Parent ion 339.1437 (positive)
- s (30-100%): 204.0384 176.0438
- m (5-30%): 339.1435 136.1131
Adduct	[M+H]+
Neutral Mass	338.1354
Formula	C16H17F3N4O
Fragments	204.0384 C7H5F3N3O+; 176.0438 C6H5F3N3+
Smiles	O=C(CNc1nccc(C(F)(F)F)n1)Nc1c(C)cc(C)cc1C
Name	2-{[4-(trifluoromethyl)pyrimidin-2-yl]amino}-N-(2,4,6-trimethylphenyl)acetamide
Instrument	Bruker timsTOF Pro 2
Collision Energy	20 eV
Ccs	179.6
